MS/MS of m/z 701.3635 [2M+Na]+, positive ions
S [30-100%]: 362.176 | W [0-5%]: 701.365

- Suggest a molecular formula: C18H29NO3S
- What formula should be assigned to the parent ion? C36H58N2NaO6S2+
- Key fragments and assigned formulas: 362.176 C18H29NNaO3S+
- Instrument: Bruker timsTOF Pro 2
- Collision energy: stepped 20/40/60 eV
- CCS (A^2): 270.0
